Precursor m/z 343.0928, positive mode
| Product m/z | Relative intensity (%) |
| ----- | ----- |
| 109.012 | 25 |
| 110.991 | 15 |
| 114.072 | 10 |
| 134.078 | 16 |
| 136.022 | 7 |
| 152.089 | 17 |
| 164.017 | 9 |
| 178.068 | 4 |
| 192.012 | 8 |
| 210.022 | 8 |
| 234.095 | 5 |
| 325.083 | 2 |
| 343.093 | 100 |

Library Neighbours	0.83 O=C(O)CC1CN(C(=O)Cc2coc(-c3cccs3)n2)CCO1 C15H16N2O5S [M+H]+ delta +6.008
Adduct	[M+H]+
Candidate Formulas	C23H12F2O (-0.3 ppm), C15H16F2N2O3S (+1.6 ppm), C14H15FN2O7 (-2.4 ppm), C16H9F3N6 (+4.2 ppm), C12H18Cl2F2N4O (+8.6 ppm); 106 CHNOPSFCl formulas within 10 ppm
Formula	C15H16F2N2O3S
Groups	amide; alcohol; piperidine; thiophene
Smiles	c1ccsc1-c1nc(CC(=O)N2CCC(O)(C(F)F)CC2)co1
Instrument	Bruker timsTOF Pro 2
Collision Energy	stepped 20/40/60 eV
Ccs	177.5
